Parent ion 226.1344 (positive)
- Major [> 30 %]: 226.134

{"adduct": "[M+H]+", "neutral_mass": "225.1266", "candidate_formulas": "C14H15N3 (+2.3 ppm), C11H16FN3O (-2.7 ppm)", "formula": "C14H15N3", "instrument": "Orbitrap ID-X", "collision_energy": "NCE 20"}
